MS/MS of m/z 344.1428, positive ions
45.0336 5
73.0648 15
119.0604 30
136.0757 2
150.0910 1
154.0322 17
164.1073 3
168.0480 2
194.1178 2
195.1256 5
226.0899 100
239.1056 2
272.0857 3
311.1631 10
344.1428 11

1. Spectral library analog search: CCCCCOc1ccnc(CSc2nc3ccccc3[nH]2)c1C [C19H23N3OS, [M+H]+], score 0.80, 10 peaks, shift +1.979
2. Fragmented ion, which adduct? [M+H]+
3. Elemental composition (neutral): C18H21N3O2S
4. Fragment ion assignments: 226.0899 C11H16NO2S+, 154.0322 C7H8NOS+, 119.0604 C7H7N2+, 73.0648 C4H9O+, 45.0336 C2H5O+
5. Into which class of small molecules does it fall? Organoheterocyclic compounds > Benzimidazoles
6. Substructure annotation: methoxy, thioether, benzene ring, pyridine, imidazole
7. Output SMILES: COCCCOc1ccnc(CSc2nc3ccccc3[nH]2)c1C
8. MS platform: Orbitrap ID-X
9. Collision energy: NCE 30%
